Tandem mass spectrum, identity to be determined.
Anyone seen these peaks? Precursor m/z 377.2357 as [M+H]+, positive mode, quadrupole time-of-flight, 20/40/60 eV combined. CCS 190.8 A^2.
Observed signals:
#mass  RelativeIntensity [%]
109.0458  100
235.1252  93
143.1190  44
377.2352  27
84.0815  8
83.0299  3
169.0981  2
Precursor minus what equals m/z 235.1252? C7H14N2O. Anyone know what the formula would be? C20H29FN4O2. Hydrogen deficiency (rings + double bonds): 8. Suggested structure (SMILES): CC(=O)NC1CCCN(C(=O)NC2CCN(Cc3ccc(F)cc3)CC2)C1.
